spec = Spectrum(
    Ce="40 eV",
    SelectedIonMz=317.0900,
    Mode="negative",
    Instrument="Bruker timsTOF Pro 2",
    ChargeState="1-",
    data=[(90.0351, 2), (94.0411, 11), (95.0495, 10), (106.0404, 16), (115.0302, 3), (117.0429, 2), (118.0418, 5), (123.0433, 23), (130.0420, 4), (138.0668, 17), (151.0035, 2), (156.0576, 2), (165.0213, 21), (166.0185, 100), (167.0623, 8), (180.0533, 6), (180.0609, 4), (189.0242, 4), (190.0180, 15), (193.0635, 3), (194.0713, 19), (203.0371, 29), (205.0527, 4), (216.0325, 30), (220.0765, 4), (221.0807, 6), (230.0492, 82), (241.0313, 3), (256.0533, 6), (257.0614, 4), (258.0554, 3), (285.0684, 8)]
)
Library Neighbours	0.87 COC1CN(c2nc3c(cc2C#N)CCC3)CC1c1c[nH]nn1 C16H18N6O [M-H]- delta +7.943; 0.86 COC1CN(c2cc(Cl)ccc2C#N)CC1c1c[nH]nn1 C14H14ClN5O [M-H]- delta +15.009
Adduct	[M-H]-
Candidate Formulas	C10H22O9S (-3.7 ppm), C16H21Cl2FO (+6.1 ppm), C15H15FN4OS (+7.0 ppm), C14H15ClN6O (-7.3 ppm), C11H20F2O6S (+7.6 ppm); 67 CHNOPSFCl formulas within 10 ppm
Formula	C14H15ClN6O
Smiles	COC1CN(c2nc(C)c(C#N)cc2Cl)CC1c1c[nH]nn1
